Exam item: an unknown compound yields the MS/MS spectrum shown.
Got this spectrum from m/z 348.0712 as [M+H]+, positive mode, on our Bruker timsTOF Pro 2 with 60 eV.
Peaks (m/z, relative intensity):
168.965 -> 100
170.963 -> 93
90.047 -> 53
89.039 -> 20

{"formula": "C16H18BrN3O", "groups": "amide, benzene ring, imidazole, aryl bromide", "smiles": "O=C(C1CC1)N(CCn1ccnc1)Cc1ccccc1Br"}
